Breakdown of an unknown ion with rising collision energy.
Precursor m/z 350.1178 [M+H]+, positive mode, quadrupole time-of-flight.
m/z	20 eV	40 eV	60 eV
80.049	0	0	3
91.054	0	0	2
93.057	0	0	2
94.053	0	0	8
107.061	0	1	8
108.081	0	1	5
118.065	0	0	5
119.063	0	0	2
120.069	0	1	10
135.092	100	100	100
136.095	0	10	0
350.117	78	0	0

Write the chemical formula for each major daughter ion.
135.092 C8H11N2+
Best-fit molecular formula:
C16H19N3O4S
Can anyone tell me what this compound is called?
N-({5H,6H,7H,8H-imidazo[1,2-a]pyridin-2-yl}methyl)-2,3-dihydro-1,4-benzodioxine-6-sulfonamide
Structural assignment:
O=S(=O)(NCc1cn2c(n1)CCCC2)c1ccc2c(c1)OCCO2
